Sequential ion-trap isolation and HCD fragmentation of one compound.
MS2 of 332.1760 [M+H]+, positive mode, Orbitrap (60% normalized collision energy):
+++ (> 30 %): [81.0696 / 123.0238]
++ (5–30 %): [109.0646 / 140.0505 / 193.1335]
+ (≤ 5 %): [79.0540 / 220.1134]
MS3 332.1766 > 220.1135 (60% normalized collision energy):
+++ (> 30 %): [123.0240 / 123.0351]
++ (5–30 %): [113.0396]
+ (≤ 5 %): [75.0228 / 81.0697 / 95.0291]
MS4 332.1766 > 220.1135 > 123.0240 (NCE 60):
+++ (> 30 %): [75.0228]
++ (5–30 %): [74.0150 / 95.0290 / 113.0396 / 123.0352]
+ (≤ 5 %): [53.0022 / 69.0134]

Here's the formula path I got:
C18H23FN3O2+ -(C5H8N2O)-> C13H15FNO+ -(C6H11N)-> C7H4FO+
- Formula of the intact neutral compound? C18H22FN3O2
- Report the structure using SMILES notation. CC(C)c1noc(C2(NC(=O)c3ccccc3F)CCCCC2)n1
- Chemical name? 2-FLUORO-N-{1-[3-(PROPAN-2-YL)-1,2,4-OXADIAZOL-5-YL]CYCLOHEXYL}BENZAMIDE
